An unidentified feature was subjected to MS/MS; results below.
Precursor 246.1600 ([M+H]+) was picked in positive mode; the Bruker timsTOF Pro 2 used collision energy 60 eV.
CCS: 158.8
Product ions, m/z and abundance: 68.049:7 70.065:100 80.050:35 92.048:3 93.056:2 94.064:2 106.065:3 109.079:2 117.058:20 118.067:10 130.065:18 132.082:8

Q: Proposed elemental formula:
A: C14H19N3O
Q: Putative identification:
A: 3-{1-[(2S)-pyrrolidine-2-carbonyl]pyrrolidin-2-yl}pyridine
Q: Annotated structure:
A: O=C(C1CCCN1)N1CCCC1c1cccnc1
